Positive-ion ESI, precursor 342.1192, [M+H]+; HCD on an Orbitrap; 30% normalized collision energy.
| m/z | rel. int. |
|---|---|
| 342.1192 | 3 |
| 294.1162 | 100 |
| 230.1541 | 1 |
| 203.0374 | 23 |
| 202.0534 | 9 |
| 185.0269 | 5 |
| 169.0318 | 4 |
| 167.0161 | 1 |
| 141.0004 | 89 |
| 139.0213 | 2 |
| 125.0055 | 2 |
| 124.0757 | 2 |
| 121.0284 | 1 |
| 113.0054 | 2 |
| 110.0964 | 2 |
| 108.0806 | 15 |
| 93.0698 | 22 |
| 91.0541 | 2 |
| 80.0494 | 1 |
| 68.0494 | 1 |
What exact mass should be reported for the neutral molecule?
341.1119
Formulas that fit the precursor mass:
C16H23NO3S2 (0.0 ppm), C15H23Cl2F2NO (-1.6 ppm), C16H21ClFN3S (-2.8 ppm); 32 CHNOPSFCl formulas within 5 ppm
Which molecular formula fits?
C16H23NO3S2
Assign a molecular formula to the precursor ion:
C16H24NO3S2+
Fragmentation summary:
294.1162 C15H20NO3S+; 202.0534 C8H12NO3S+; 141.0004 C6H5O2S+; 108.0806 C7H10N+; 93.0698 C7H9+
Precursor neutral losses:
CH4S (methanethiol) to 294.1162
Translate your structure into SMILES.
CCOc1ccccc1S(=O)(=O)N1C2CCC1CC(SC)C2
